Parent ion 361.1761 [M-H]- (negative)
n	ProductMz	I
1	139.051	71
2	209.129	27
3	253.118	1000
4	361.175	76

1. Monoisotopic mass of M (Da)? 362.1842
2. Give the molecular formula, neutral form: C19H26N2O5
3. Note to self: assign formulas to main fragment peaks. 253.118 C12H17N2O4-, 139.051 C6H7N2O2-
4. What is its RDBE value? 8
5. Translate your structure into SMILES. CC(C)CC(NC(=O)C1CCCN1C(=O)OCc1ccccc1)C(=O)O
6. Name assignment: Prolylleucine
7. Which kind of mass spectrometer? Orbitrap ID-X
8. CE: NCE 15
